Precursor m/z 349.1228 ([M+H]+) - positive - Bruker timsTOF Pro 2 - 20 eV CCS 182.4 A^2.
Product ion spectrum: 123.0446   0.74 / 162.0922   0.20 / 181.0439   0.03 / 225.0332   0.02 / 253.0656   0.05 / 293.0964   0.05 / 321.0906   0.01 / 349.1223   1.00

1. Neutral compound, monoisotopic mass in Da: 348.1144
2. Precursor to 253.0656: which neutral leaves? C6H8O
3. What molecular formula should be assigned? C17H20N2O4S
4. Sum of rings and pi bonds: 9
5. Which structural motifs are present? ester; amide; furan; thiazole
6. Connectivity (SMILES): CCOC(=O)c1sc(N(C(=O)c2ccc(CC)o2)C2CC2)nc1C
7. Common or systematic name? ethyl 2-(N-cyclopropyl-5-ethylfuran-2-amido)-4-methyl-1,3-thiazole-5-carboxylate
